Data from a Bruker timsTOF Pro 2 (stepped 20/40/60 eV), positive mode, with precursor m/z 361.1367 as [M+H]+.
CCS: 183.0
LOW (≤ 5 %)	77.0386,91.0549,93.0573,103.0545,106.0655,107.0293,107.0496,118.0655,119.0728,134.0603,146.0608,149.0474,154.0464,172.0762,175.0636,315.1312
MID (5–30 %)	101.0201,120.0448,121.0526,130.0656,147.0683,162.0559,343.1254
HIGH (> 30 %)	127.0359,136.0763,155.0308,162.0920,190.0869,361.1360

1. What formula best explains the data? C19H18F2N2O3
2. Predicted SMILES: COc1ccccc1N1CCC(NC(=O)c2cc(F)c(C)cc2F)C1=O
